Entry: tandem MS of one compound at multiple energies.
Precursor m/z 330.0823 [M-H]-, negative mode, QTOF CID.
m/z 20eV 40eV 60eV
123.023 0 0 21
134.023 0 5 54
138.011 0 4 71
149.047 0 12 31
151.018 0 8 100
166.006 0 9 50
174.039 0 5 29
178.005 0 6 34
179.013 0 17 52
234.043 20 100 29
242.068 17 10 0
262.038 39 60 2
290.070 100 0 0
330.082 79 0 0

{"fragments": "290.070 C12H9FN5O3-, 262.038 C10H5FN5O3-, 242.068 C11H8N5O2-, 234.043 C9H5FN5O2-, 149.047 C6H5N4O-, 134.023 C5H3F3N-", "formula": "C12H12F3N5O3", "smiles": "Cn1cnc2c(C(=O)N3CCOCC3C(F)(F)F)n[nH]c2c1=O", "name": "6-methyl-3-[(3R)-3-(trifluoromethyl)morpholine-4-carbonyl]-1H,6H,7H-pyrazolo[4,3-d]pyrimidin-7-one"}
